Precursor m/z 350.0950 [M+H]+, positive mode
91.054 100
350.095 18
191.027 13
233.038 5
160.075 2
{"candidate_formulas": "C16H13F2N3O4 (+0.9 ppm), C19H15N3O2S (-2.2 ppm), C11H17ClFN7OS (-3.0 ppm); 51 CHNOPSFCl formulas within 5 ppm", "formula": "C19H15N3O2S", "precursor_ion": "C19H16N3O2S+", "smiles": "c1(CN(C(=O)c2ccno2)c2nc3c(C)cccc3s2)ccccc1", "instrument": "Orbitrap ID-X", "collision_energy": "NCE 20"}
